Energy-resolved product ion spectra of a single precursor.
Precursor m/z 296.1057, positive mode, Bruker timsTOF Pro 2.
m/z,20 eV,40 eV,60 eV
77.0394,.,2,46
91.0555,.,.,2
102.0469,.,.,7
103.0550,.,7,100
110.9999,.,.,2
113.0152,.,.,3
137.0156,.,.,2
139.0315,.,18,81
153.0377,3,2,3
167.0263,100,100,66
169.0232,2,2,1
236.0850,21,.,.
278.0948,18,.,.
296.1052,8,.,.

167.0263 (C9H8ClO+) rules the low-energy spectrum, and 103.0550 (C8H7+) rules the high-energy one.
1. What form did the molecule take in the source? [M+H]+
2. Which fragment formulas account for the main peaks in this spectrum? 278.0948 C15H17ClNO2+; 236.0850 C13H15ClNO+; 167.0263 C9H8ClO+; 139.0315 C8H8Cl+; 103.0550 C8H7+; 77.0394 C6H5+
3. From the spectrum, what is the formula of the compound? C15H18ClNO3
4. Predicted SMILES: Cc1cc(Cl)c(C(=O)N2CCCC2CC(=O)O)cc1C
